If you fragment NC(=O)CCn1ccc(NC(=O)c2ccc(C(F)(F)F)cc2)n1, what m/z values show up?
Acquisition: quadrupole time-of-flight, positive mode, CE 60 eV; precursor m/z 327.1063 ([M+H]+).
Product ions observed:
strong (>30%): 91.054 145.027 [C7H4F3+] 173.022 [C8H4F3O+] 238.060 [C13H8N3O2+]
medium (5-30%): 72.044 [C3H6NO+] 121.067 154.046 [C8H6F2N+] 238.056
